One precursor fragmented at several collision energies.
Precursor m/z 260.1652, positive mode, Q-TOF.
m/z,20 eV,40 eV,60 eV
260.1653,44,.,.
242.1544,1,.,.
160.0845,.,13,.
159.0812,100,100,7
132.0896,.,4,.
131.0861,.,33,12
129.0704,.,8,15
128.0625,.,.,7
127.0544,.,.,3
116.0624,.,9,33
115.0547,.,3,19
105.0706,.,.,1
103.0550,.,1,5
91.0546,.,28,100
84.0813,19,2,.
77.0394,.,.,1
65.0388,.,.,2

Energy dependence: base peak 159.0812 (C11H11O+) at low CE -> 91.0546 (C7H7+) at high CE.
ADDUCT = [M+H]+
FRAGMENTS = 159.0812 C11H11O+, 131.0861 C10H11+, 129.0704 C10H9+, 116.0624 C9H8+, 115.0547 C9H7+, 91.0546 C7H7+, 84.0813 C5H10N+
FORMULA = C16H21NO2
SMILES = O=C(c1ccc2c(c1)CCCC2)N1CCCC1CO
